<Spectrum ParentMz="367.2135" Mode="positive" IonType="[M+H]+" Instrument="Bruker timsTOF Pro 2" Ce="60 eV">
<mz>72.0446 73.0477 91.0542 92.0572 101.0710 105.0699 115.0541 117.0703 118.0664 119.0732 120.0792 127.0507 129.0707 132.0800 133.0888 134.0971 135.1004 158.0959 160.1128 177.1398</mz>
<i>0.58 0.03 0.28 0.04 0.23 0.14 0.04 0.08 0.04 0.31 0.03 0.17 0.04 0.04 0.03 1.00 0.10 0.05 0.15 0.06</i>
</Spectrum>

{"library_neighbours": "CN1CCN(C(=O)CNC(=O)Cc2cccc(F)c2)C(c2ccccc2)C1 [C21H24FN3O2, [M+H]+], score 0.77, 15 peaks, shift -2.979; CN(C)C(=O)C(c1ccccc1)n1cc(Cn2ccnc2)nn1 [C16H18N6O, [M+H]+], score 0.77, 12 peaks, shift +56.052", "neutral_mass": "366.2056", "candidate_formulas": "C21H26N4O2 (+1.8 ppm), C19H36Cl2O2 (-8.2 ppm), C17H22N10 (+9.1 ppm); 42 CHNOPSFCl formulas within 10 ppm", "formula": "C21H26N4O2", "fragments": "160.1128 C11H14N+; 134.0971 C9H12N+; 127.0507 C5H7N2O2+; 119.0732 C8H9N+; 105.0699 C8H9+; 101.0710 C4H9N2O+; 91.0542 C7H7+; 72.0446 C3H6NO+", "name": "1-benzyl-3-[2-(4-methyl-2-phenylpiperazin-1-yl)-2-oxoethyl]urea", "smiles": "CN1CCN(C(=O)CNC(=O)NCc2ccccc2)C(c2ccccc2)C1"}
